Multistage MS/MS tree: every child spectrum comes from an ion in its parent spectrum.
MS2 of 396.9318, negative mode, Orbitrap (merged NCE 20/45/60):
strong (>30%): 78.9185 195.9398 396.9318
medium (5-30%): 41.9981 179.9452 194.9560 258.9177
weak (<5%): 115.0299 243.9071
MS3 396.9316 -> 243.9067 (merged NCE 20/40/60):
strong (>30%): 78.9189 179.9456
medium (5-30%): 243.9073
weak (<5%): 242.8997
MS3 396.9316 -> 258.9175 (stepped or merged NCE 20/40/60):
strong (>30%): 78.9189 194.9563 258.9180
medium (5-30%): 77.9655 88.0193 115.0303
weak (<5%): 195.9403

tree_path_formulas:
C14H10BrN2O3S2- -(C7H7NOS)-> C7H3BrNO2S-
C14H10BrN2O3S2- -(C7H6OS)-> C7H4BrN2O2S-
1. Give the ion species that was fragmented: [M-H]-
2. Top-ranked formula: C14H11BrN2O3S2
3. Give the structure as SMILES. Cc1sccc1CC(=O)NS(=O)(=O)c1cc(Br)cc(C#N)c1
